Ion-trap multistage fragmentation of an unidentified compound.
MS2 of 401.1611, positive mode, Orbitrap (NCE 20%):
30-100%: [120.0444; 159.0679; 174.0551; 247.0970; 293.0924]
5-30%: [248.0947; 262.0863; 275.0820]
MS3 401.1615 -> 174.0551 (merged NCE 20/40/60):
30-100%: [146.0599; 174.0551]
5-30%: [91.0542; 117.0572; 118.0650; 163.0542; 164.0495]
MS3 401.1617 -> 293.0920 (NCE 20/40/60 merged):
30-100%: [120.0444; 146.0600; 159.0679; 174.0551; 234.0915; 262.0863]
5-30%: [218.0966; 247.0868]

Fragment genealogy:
C23H21N4O3+ -(C6H8N2)-> C17H13N2O3+
ADDUCT	[M+H]+
FORMULA	C23H20N4O3
SMILES	Cc1ccnc(NC(c2ccccc2[N+](=O)[O-])c2ccc3ccc(C)nc3c2O)c1
NAME	BoNT-IN-1
